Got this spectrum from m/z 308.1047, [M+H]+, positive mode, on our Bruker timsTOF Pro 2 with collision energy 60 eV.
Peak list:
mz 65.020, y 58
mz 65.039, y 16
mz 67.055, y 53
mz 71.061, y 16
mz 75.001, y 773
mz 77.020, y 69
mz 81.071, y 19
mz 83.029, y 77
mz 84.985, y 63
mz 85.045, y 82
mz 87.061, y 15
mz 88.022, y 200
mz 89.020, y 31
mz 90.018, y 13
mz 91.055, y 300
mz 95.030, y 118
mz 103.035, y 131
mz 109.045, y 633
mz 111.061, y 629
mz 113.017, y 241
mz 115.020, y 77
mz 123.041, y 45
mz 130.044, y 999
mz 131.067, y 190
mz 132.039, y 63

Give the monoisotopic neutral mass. 307.0966. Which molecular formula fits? C12H16F3N3OS. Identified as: N-(5-ethyl-1,3,4-thiadiazol-2-yl)-3-(trifluoromethyl)cyclohexane-1-carboxamide. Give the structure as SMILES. CCc1nnc(NC(=O)C2CCCC(C(F)(F)F)C2)s1.
